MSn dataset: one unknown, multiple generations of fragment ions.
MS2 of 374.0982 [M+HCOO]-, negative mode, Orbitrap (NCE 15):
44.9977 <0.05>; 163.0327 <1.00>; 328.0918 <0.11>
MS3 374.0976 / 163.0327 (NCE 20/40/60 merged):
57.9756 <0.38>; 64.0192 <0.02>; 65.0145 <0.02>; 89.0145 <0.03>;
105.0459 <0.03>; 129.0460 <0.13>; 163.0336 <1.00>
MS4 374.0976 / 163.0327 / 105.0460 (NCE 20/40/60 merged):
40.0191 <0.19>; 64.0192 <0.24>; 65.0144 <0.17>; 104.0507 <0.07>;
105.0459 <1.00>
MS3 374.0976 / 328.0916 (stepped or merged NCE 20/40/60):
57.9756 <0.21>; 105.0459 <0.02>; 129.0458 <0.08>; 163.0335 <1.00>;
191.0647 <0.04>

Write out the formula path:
C18H17FN3O3S-, minus C10H10FNO3 gives C8H7N2S-, minus C2H2S gives C6H5N2-
C18H17FN3O3S-, minus CH2O2 gives C17H15FN3OS-
Formula: C17H16FN3OS
Smiles: c1(SCCC(=O)Nc2ccc(F)cc2)nc(C)cc(C)c1C#N
